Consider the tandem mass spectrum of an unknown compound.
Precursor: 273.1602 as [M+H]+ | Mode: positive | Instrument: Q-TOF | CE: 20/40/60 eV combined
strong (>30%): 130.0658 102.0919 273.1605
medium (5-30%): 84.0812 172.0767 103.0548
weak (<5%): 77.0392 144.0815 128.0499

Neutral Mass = 272.1525
Fragments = 172.0767 C11H10NO+; 130.0658 C9H8N+; 102.0919 C5H12NO+; 84.0812 C5H10N+; 77.0392 C6H5+
Formula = C16H20N2O2
Groups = amide, alcohol, benzene ring, indole, pyrrolidine
Smiles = c1c[nH]c2ccc(CCC(=O)N3CCCC3CO)cc12
